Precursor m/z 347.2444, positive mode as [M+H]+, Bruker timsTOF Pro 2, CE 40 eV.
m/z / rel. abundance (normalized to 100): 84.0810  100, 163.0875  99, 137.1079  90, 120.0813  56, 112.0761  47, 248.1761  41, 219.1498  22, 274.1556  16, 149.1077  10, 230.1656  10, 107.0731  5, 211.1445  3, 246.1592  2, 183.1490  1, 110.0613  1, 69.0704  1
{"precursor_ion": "C19H31N4O2+", "diagnostic_ions": "84.0810 = tetrahydropyridinium (piperidine type)", "formula": "C19H30N4O2", "rdbe": "7", "groups": "amide; urea; pyridine; piperidine", "smiles": "Cc1ccc(CCNC(=O)C2CCCN(C(=O)NCC(C)C)C2)cn1"}
